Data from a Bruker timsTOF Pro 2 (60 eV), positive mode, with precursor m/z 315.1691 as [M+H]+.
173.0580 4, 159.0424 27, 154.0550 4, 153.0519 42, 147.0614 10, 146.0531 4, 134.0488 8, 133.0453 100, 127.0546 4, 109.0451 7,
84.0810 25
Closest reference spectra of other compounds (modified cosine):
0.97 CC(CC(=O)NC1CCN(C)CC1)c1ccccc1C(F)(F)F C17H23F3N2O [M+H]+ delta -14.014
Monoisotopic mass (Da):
314.1606
Which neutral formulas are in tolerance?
C16H21F3N2O (+3.9 ppm), C14H26N4S2 (+6.2 ppm), C15H29ClF2S (-9.0 ppm); 35 CHNOPSFCl formulas within 10 ppm
Which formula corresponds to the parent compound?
C16H21F3N2O
Formula, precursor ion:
C16H22F3N2O+
2D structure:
CC(CC(=O)N1CCCC1CN)c1ccccc1C(F)(F)F
